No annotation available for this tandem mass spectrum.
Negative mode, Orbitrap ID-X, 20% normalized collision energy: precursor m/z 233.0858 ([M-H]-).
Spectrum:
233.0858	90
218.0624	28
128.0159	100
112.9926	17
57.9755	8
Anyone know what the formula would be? C11H14N4S
Structure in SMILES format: CSc1n[nH]c(NCc2cccc(C)c2)n1
